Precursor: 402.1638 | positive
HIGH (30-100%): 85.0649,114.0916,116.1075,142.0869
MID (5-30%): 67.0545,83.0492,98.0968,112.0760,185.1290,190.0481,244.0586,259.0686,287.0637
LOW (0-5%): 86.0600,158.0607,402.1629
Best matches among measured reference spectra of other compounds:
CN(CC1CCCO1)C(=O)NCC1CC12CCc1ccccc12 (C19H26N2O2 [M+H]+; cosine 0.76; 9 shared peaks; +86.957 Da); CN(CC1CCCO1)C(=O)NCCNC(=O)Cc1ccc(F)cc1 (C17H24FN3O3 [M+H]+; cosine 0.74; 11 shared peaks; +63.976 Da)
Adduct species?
[M+H]+
Which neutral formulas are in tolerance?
C18H22F3N3O4 (+0.7 ppm), C14H21F2N9OS (+1.8 ppm), C12H23F3N7O3P (+3.3 ppm); 114 CHNOPSFCl formulas within 10 ppm
Write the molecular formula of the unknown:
C18H22F3N3O4
Fragment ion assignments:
287.0637 C12H10F3N2O3+; 142.0869 C7H12NO2+; 116.1075 C6H14NO+; 114.0916 C6H12NO+; 85.0649 C5H9O+
Which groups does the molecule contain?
lactam, urea, benzene ring, trifluoromethyl
Output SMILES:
CN(C(=O)NC1CCN(c2cccc(OC(F)(F)F)c2)C1=O)C1CCCOC1
Instrument:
Bruker timsTOF Pro 2
Energy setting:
40 eV
CCS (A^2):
192.4
